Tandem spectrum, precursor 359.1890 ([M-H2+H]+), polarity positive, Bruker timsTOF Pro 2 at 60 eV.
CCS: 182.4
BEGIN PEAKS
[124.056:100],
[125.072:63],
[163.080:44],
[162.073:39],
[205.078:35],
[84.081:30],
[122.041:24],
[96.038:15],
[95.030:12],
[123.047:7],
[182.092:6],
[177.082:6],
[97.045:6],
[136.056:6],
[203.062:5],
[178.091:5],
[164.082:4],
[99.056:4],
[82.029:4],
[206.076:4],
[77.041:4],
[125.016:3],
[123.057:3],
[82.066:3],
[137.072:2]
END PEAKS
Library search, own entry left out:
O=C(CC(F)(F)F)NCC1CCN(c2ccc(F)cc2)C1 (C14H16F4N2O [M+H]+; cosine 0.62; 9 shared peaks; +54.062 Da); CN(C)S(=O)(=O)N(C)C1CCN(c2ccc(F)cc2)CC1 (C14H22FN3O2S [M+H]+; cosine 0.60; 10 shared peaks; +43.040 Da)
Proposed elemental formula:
C19H25FN4O2
The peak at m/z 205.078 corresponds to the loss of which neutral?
C8H14N2O
In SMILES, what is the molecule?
N1(C2CCC2)CCC(NC(=O)NC2CCN(c3ccc(F)cc3)C2)C1=O
Annotated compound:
1-(1-cyclobutyl-2-oxopyrrolidin-3-yl)-3-[1-(4-fluorophenyl)pyrrolidin-3-yl]urea
